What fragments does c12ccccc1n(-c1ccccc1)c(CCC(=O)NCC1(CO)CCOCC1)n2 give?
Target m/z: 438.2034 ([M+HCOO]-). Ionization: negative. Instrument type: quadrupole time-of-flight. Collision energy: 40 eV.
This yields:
mass:
221.108 247.088 392.196 130.053 219.092 264.114 171.057
Relative:
1.000 0.356 0.236 0.071 0.056 0.053 0.027
annotation:
[C15H13N2-] [C16H11N2O-] [C23H26N3O3-] - [C15H11N2-] [C16H14N3O-] [C10H7N2O-]
Ion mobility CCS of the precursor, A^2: 206.8
